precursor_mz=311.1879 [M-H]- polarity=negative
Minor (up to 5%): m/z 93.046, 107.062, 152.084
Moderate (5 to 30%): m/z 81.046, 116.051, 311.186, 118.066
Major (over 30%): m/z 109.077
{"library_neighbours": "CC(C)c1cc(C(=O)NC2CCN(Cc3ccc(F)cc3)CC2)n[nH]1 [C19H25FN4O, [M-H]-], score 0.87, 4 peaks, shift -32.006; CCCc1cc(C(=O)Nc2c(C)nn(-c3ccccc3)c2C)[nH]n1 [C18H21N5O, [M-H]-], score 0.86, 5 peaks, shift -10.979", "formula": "C18H24N4O", "rdbe": "9", "smiles": "CC(C)c1cc(C(=O)NCCCN2CCc3ccccc32)n[nH]1", "instrument": "Bruker timsTOF Pro 2", "collision_energy": "40 eV", "ccs": "185.6"}
